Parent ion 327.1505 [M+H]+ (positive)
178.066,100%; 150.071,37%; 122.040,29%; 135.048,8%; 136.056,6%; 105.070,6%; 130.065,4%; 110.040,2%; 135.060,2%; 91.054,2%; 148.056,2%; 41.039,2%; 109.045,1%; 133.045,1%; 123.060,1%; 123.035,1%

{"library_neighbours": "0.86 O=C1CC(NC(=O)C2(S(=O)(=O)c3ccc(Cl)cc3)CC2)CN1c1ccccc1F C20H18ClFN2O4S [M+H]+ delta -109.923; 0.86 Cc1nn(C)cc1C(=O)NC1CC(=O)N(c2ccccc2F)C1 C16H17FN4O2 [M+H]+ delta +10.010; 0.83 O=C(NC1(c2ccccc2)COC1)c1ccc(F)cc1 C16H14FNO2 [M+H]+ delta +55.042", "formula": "C19H19FN2O2", "fragments": "178.066 C10H9FNO+; 150.071 C9H9FN+; 122.040 C7H5FN+", "smiles": "O=C1CC(NC(=O)CCc2ccccc2)CN1c1ccc(F)cc1", "name": "N-[1-(4-fluorophenyl)-5-oxopyrrolidin-3-yl]-3-phenylpropanamide", "instrument": "Orbitrap ID-X", "collision_energy": "60% (normalized)"}
